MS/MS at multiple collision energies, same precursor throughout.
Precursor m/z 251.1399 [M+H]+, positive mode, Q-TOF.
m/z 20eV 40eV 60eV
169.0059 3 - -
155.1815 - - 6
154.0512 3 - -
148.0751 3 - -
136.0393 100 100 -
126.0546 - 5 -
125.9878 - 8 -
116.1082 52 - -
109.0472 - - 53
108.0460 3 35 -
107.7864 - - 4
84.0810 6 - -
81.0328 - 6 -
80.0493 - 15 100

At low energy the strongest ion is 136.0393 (C7H6NO2+), but at high energy 80.0493 (C5H6N+) outgrows it.
FORMULA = C13H18N2O3
SMILES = C1(N(CCOC)C(=O)c2ccc(C)[nH]c2=O)CC1
